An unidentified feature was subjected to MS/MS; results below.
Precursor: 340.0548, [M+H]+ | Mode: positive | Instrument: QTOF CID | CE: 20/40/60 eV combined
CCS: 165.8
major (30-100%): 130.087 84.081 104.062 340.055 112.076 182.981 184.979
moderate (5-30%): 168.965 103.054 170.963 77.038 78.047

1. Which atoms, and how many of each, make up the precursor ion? C15H19BrNO3+
2. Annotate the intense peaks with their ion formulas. 130.087 C6H12NO2+; 104.062 C8H8+; 84.081 C5H10N+
3. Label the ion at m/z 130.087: C6H12NO2+
4. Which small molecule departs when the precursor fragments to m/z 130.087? C9H7BrO
5. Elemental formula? C15H18BrNO3
6. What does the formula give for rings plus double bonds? 7
7. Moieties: carboxylic acid; amide; benzene ring; pyrrolidine; aryl bromide
8. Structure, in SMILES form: CC1(C(=O)O)CCN(C(=O)CCc2ccccc2Br)C1
